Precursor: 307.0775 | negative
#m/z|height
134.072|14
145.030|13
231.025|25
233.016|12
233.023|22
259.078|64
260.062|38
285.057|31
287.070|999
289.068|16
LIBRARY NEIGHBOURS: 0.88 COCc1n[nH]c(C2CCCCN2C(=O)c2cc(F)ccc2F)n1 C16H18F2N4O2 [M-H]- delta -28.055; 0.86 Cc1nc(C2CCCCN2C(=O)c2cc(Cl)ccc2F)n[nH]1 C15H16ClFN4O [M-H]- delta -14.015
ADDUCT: [M-H]-
NEUTRAL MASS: 308.0840
FORMULA: C14H14ClFN4O
PRECURSOR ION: C14H13ClFN4O-
NAME: 1-(5-chloro-2-fluorobenzoyl)-2-(1H-1,2,4-triazol-3-yl)piperidine
SMILES: O=C(c1cc(Cl)ccc1F)N1CCCCC1c1nc[nH]n1
INSTRUMENT: Bruker timsTOF Pro 2
COLLISION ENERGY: 20 eV
CCS: 233.4
